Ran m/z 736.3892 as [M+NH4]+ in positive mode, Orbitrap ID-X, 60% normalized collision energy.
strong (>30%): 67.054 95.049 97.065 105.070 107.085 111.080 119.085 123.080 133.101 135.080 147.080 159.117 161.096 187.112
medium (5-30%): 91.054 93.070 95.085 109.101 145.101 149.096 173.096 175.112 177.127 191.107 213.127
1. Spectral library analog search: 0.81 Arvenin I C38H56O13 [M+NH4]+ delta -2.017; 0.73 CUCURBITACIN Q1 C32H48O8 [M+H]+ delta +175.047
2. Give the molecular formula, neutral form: C38H54O13
3. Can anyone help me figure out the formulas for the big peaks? 187.112 C13H15O+, 161.096 C11H13O+, 159.117 C12H15+, 111.080 C7H11O+, 105.070 C8H9+, 97.065 C6H9O+, 95.049 C6H7O+, 67.054 C5H7+
4. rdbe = 12
5. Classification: Steroidal glycosides
6. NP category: Terpenoids > Triterpenoids > Cucurbitane triterpenoids
7. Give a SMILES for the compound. OC1C(O)C(CO)OC(OC2=CC3C(=CCC4C3(C)C(=O)CC3(C)C(C(C)(O)C(=O)C=CC(C)(C)OC(C)=O)C(O)CC43C)C(C)(C)C2=O)C1O
8. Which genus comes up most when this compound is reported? Citrullus
